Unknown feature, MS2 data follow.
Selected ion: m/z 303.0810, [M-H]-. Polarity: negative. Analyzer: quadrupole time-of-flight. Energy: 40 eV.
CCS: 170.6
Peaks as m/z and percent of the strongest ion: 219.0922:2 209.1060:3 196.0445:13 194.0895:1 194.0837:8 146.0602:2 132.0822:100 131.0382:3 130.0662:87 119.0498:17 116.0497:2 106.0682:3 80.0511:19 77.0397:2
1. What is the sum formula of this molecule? C15H16N2O3S
2. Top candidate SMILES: Cc1[nH]ccc1C(=O)N(C)C1CS(=O)(=O)c2ccccc21
3. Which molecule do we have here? N-(1,1-dioxo-2,3-dihydro-1lambda6-benzothiophen-3-yl)-N,2-dimethyl-1H-pyrrole-3-carboxamide
